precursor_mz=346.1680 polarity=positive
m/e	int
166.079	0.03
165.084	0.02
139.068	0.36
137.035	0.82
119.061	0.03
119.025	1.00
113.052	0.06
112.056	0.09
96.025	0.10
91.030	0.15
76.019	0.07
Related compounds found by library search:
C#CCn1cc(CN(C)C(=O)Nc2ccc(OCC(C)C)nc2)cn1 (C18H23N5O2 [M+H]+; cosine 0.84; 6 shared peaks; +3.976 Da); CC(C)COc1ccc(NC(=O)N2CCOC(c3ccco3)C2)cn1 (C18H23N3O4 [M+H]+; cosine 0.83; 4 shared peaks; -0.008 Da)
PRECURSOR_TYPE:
[M+H]+
Assigned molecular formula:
C17H20FN5O2
Interpreted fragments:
139.068 C7H8FN2+; 137.035 C6H5N2O2+; 113.052 C5H6FN2+; 96.025 C5H3FN+
What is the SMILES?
CCOc1ccc(NC(=O)N2CCN(c3ncccc3F)CC2)cn1
Which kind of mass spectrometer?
Bruker timsTOF Pro 2
Which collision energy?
60 eV
CCS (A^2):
188.9
